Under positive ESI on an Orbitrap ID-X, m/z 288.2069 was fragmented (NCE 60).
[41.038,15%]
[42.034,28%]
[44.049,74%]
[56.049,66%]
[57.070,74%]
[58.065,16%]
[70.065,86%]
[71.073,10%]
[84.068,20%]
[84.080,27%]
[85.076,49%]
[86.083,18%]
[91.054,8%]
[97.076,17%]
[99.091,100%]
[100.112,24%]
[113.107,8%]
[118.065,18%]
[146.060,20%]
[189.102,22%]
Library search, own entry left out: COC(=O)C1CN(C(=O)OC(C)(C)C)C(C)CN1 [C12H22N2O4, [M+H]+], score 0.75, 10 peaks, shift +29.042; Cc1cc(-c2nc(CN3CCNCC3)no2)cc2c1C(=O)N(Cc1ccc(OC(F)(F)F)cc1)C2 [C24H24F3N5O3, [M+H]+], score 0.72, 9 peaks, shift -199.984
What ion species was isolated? [M+H]+
Based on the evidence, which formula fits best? C17H25N3O
Fragment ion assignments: 99.091 C5H11N2+; 70.065 C4H8N+; 57.070 C4H9+; 56.049 C3H6N+; 44.049 C2H6N+
What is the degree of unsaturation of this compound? 7
Resolved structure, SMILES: CC(C)CN1CCN(CCOc2cccc(C#N)c2)CC1
